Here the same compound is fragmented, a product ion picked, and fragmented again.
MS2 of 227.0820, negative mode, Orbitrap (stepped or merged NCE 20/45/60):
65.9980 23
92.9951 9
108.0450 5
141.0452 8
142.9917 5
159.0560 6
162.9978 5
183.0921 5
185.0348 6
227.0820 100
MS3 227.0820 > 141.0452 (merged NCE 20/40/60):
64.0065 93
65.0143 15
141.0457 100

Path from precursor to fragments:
C13H11N2O2- -(C4H6O2)-> C9H5N2-
Ion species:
[M-H]-
Formula:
C13H12N2O2
Name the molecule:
5-cyclopropyl-1-phenyl-1H-pyrazole-4-carboxylic acid
In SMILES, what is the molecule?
O=C(O)c1cnn(-c2ccccc2)c1C1CC1
